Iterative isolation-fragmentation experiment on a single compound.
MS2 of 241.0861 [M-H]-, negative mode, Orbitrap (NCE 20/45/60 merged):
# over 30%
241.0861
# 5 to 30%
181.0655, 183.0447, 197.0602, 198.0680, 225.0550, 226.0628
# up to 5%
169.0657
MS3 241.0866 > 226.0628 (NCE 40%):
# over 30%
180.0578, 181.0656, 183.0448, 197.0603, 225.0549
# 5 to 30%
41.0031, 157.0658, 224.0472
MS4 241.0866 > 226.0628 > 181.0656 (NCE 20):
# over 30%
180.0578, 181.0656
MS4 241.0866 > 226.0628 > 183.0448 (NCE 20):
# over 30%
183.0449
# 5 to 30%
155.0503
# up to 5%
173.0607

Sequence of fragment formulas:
C15H13O3- -(CH3)-> C14H10O3- -(CHO2)-> C13H9O-
C15H13O3- -(CH3)-> C14H10O3- -(C2H3O)-> C12H7O2-
Formula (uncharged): C15H14O3. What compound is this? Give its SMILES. COc1cc(O)cc(C=Cc2cccc(O)c2)c1. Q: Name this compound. Thunalbene.
